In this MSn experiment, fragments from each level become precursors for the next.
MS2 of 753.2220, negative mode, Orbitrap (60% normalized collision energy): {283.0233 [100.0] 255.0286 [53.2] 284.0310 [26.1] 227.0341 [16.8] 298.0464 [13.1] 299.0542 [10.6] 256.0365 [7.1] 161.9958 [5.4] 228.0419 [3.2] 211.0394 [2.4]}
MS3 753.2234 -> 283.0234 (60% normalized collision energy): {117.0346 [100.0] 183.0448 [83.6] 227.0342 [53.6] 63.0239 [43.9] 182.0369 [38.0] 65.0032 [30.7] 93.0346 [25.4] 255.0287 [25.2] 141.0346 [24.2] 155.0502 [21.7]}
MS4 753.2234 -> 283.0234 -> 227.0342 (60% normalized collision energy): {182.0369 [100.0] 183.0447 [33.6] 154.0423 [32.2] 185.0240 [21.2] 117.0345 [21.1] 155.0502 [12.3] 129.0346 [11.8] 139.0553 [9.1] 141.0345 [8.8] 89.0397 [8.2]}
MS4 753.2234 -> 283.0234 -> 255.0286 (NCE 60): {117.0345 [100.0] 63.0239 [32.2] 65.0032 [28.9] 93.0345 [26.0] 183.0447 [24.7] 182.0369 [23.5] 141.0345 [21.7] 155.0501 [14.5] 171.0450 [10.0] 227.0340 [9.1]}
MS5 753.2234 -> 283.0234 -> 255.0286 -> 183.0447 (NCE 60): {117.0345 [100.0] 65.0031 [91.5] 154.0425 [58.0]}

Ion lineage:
C34H41O19- -(C19H34O13)-> C15H7O6- -(C2O2)-> C13H7O4-
C34H41O19- -(C19H34O13)-> C15H7O6- -(CO)-> C14H7O5-
Q: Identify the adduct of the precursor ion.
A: [M-H]-
Q: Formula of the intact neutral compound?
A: C34H42O19
Q: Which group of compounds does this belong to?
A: Flavonoid glycosides
Q: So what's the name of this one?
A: Catharticin
Q: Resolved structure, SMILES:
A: C1(O)C(OCC2OC(Oc3c(-c4ccc(O)cc4)oc4cc(OC)cc(O)c4c3=O)C(O)C(O)C2O)OC(C)C(O)C1OC1OC(C)C(O)C(O)C1O
Q: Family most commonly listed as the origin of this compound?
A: Rhamnaceae
